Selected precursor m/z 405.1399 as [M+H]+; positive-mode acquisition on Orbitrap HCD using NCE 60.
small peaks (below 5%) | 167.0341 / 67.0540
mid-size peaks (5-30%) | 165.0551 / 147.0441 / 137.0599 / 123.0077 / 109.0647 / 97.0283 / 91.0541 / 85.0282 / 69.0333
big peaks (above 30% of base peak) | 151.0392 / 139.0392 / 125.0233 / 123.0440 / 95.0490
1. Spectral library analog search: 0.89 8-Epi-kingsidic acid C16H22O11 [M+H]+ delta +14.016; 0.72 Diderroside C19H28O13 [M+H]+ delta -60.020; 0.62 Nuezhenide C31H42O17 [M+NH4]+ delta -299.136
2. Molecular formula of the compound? C17H24O11
3. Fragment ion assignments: 151.0392 C8H7O3+; 125.0233 C6H5O3+; 95.0490 C6H7O+
4. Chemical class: Terpene glycosides
5. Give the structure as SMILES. COC(=O)C1=COC(OC2OC(CO)C(O)C(O)C2O)C2C(C)CC(=O)C12O
6. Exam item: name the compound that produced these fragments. Hastatoside
